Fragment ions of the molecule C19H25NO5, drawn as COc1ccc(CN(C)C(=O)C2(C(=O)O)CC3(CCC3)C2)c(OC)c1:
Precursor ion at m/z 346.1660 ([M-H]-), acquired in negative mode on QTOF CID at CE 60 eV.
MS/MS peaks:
strong (over 30%):
134.025 [C7H4NO2-]
medium (5 to 30%):
90.036, 121.029 [C7H5O2-], 147.045 [C9H7O2-], 148.040 [C8H6NO2-], 149.047, 150.056 [C8H8NO2-], 164.070 [C9H10NO2-], 187.075
weak (up to 5%):
108.044 [C6H6NO-]
Ion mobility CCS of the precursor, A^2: 192.2
